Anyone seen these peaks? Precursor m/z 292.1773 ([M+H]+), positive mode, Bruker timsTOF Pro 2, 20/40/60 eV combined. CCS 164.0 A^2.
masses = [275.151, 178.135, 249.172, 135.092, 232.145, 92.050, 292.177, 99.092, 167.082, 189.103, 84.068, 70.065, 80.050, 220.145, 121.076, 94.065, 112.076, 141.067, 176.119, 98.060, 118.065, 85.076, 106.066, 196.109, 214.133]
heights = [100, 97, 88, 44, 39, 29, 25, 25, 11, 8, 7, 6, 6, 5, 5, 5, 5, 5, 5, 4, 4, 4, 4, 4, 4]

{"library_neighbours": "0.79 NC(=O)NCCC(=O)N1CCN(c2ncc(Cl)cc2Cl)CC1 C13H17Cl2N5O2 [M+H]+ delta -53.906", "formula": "C14H21N5O2", "fragments": "275.151 C14H19N4O2+; 249.172 C13H21N4O+; 232.145 C13H18N3O+; 178.135 C10H16N3+; 167.082 C8H11N2O2+; 135.092 C8H11N2+; 99.092 C5H11N2+; 92.050 C6H6N+", "smiles": "NC(=O)NCCC(=O)N1CCN(Cc2ccccn2)CC1"}
